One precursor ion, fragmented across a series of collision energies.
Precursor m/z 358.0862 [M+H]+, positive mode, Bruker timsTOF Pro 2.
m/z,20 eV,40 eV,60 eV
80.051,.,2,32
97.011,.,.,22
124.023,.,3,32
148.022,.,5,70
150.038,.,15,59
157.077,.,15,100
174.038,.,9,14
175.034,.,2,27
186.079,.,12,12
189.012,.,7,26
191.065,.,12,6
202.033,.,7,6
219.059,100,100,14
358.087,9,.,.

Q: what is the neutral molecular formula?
C17H15N3O4S
Annotated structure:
Cc1ccc(-c2ccc(=O)n(CCOc3ccccc3[N+](=O)[O-])n2)s1
